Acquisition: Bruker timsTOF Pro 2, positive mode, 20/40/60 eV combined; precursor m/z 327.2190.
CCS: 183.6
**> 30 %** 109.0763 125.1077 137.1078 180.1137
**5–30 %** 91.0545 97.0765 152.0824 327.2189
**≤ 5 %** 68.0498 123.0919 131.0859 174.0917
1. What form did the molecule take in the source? [M+H]+
2. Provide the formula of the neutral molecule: C19H26N4O
3. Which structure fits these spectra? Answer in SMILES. CCn1nc(C)c(CNC(=O)N2CC(C)C2c2ccccc2)c1C
